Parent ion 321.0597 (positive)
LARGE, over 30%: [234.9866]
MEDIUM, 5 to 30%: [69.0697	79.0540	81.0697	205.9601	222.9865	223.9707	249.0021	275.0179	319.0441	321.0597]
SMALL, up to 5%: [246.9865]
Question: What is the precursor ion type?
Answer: [M+H]+
Question: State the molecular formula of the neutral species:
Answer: C15H17BrN2O
Question: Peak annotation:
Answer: 249.0021 C11H10BrN2+; 234.9866 C10H8BrN2+; 222.9865 C9H8BrN2+; 205.9601 C9H5BrN+; 79.0540 C6H7+
Question: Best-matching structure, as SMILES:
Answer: OCC1CCN(c2ccc3ccc(Br)cc3n2)CC1
Question: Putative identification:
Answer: [1-(7-bromoquinolin-2-yl)piperidin-4-yl]methanol
Question: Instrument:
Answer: Orbitrap ID-X
Question: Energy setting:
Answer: 60% (normalized)
